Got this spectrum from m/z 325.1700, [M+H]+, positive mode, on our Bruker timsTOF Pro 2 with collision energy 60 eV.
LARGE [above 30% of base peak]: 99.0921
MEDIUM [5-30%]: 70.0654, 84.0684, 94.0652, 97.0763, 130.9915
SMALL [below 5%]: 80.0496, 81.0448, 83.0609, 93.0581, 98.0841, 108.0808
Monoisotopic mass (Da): 324.1620. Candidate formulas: C15H24N4O2S (+2.2 ppm), C12H22F2N4O4 (+5.6 ppm), C12H28N4O2S2 (-8.2 ppm), C12H20N8O3 (-9.6 ppm); 32 CHNOPSFCl formulas within 10 ppm. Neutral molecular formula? C15H24N4O2S. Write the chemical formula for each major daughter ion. 99.0921 C5H11N2+; 84.0684 C4H8N2+; 70.0654 C4H8N+. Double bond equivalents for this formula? 6. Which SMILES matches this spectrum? C#CCCN1CCN(S(=O)(=O)c2cn(C(C)CC)cn2)CC1.
